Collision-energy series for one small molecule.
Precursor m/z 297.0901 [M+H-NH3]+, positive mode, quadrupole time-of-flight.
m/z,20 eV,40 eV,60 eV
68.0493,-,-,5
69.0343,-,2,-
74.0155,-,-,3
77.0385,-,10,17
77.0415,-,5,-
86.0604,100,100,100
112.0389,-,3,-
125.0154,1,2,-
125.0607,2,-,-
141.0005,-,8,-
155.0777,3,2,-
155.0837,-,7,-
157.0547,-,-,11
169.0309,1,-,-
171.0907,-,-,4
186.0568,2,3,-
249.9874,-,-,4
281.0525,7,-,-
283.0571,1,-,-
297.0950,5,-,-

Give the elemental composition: C13H19N3O4S. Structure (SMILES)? NC(=O)CCCNC(=O)NCCS(=O)(=O)c1ccccc1. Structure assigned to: 4-({[2-(benzenesulfonyl)ethyl]carbamoyl}amino)butanamide.
